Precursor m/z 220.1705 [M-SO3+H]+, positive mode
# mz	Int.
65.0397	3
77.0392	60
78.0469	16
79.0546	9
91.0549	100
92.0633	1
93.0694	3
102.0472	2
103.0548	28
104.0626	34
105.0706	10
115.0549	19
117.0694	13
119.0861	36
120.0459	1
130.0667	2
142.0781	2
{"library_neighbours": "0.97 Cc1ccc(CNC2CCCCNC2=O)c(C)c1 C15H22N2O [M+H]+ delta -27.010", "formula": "C14H21NO4S", "precursor_ion": "C14H22NO+", "diagnostic_ions": "91.0549 = benzyl/tropylium, 77.0392 = phenyl", "rdbe": "5", "smiles": "CC(C)C(NS(=O)(=O)c1ccccc1CCC)C(=O)O", "instrument": "Bruker timsTOF Pro 2", "collision_energy": "60 eV", "ccs": "151.3"}
